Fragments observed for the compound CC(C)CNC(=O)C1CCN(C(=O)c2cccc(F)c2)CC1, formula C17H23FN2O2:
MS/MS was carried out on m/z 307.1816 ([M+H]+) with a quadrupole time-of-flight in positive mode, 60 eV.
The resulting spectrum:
strong (>30%): 95.0295 [C6H4F+] 123.0247 [C7H4FO+]
medium (5-30%): 74.0153 [C6H2+] 75.0233 [C6H3+]
CCS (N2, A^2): 174.9
